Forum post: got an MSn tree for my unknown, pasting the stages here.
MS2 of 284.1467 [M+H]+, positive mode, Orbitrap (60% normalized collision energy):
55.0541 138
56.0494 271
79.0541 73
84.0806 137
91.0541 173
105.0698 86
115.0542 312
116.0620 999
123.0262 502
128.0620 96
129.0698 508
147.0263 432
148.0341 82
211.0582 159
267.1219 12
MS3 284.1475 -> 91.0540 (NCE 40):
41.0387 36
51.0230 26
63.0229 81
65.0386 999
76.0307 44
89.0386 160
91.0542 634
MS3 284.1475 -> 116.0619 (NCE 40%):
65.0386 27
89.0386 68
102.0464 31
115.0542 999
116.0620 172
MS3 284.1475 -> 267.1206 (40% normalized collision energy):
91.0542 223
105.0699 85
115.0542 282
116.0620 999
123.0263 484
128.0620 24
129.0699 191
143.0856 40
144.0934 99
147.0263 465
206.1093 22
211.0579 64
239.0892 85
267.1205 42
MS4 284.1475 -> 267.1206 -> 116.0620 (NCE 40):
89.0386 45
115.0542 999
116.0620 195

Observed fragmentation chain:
C18H22NS+ -(C11H15NS)-> C7H7+
C18H22NS+ -(C9H14NS)-> C9H8+
C18H22NS+ -(H3N)-> C18H19S+ -(C9H11S)-> C9H8+
formula: C18H21NS
class: Piperidines / Phenylpiperidines
smiles: c1cc(Sc2ccccc2C2CCNCC2)ccc1C
name: Tedatioxetine
